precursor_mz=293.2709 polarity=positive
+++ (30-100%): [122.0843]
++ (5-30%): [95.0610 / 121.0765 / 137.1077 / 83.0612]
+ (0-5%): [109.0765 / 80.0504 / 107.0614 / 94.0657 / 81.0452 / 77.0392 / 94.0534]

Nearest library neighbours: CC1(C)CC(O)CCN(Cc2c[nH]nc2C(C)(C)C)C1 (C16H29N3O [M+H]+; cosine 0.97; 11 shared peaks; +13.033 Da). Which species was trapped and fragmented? [M+H]+. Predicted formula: C17H32N4. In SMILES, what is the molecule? C1(C)(C)CC(NCc2c[nH]nc2C(C)(C)C)CC(C)(C)N1. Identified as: N-[(3-tert-butyl-1H-pyrazol-4-yl)methyl]-2,2,6,6-tetramethylpiperidin-4-amine. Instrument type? Bruker timsTOF Pro 2. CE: 60 eV. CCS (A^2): 178.2.
